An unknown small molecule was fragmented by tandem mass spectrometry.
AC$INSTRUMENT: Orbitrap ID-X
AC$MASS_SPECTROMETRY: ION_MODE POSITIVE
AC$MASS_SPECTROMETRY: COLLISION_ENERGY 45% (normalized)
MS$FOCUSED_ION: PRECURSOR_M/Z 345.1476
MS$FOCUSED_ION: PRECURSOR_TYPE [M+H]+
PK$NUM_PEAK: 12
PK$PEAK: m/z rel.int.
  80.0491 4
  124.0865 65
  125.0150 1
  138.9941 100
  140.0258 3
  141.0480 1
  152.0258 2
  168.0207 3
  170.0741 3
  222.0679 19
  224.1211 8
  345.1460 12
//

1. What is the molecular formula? C18H21ClN4O
2. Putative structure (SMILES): Cc1cc(N(C)C2CCN(C(=O)c3cccc(Cl)c3)CC2)ncn1
